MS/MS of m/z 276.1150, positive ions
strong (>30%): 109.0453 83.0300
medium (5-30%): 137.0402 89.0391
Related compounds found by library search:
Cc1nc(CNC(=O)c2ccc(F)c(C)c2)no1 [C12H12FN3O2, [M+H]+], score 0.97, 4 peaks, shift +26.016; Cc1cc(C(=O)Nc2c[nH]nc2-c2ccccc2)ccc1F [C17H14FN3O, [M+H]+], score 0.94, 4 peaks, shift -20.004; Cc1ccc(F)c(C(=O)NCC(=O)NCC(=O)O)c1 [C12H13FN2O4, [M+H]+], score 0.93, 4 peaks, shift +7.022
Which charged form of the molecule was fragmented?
[M+H]+
From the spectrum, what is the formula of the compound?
C14H14FN3O2
Can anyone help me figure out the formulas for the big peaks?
137.0402 C8H6FO+; 109.0453 C7H6F+; 89.0391 C7H5+
Are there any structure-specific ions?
109.0453 = fluorobenzyl
Hydrogen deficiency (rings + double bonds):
9
Predicted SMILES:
N(Cc1nnc(C2CC2)o1)C(=O)c1cc(C)cc(F)c1
Instrument:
Bruker timsTOF Pro 2
Which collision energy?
60 eV
Collision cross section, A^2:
167.1
